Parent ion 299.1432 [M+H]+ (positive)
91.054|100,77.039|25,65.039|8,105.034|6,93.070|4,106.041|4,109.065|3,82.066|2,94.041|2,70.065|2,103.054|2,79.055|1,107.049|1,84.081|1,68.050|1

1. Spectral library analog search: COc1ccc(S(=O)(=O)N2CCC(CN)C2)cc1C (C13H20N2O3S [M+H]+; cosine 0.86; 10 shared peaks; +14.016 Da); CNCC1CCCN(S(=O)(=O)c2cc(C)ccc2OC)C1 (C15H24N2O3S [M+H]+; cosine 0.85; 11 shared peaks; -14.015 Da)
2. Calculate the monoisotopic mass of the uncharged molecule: 298.1351
3. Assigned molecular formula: C14H22N2O3S
4. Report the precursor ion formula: C14H23N2O3S+
5. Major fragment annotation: 109.065 C7H9O+; 106.041 C7H6O+; 105.034 C7H5O+; 93.070 C7H9+; 91.054 C7H7+; 77.039 C6H5+; 65.039 C5H5+
6. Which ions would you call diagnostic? 77.039 = phenyl
7. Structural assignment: CNC1CCCN(S(=O)(=O)c2cc(C)ccc2OC)C1
8. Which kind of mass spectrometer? Bruker timsTOF Pro 2
9. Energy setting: 60 eV
10. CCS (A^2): 168.1
